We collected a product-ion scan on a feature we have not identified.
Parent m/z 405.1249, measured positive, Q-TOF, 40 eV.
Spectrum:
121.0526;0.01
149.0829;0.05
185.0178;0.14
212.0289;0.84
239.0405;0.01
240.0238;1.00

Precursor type [M+H]+; M(neutral) = 405.1249 - 1.0073 = 404.1176 Da.
188 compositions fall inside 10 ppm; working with C19H16N8OS (+2.1 ppm; RDBE 16).
Explaining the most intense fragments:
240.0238 C12H6N3OS+, loss of C7H11N5
212.0289 C11H6N3S+, loss of C8H11N5O
149.0829 C7H9N4+, loss of C12H8N4OS
Substructure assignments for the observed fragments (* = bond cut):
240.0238 *C(=O)c1nccnc1-c1nc2ccccc2s1
212.0289 *c1nccnc1-c1nc2ccccc2s1
149.0829 *CCCc1n[nH]c(N)c1C#N
Correct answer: N#Cc1c(CCCNC(=O)c2nccnc2-c2nc3ccccc3s2)n[nH]c1N with formula C19H16N8OS
